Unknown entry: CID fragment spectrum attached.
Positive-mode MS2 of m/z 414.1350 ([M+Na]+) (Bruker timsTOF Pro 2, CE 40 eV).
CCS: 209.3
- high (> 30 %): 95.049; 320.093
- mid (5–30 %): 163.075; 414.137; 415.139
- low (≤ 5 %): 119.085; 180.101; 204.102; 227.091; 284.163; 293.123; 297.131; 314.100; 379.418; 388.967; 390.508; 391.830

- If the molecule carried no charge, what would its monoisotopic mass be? 391.1453
- Best-matching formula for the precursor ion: C20H25NNaO5S+
- Assign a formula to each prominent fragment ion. 320.093 C14H19NNaO4S+; 163.075 C10H11O2+; 95.049 C6H7O+
- Which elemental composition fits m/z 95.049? C6H7O+
- Precursor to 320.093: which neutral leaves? C6H6O
- Best-fit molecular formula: C20H25NO5S
- RDB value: 9
- Substructure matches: amide; benzene ring; furan
- What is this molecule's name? N-(1,1-dioxo-1lambda6-thiolan-3-yl)-N-[(5-methylfuran-2-yl)methyl]-4-propoxybenzamide
- Can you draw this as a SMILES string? CCCOc1ccc(C(=O)N(Cc2ccc(C)o2)C2CCS(=O)(=O)C2)cc1
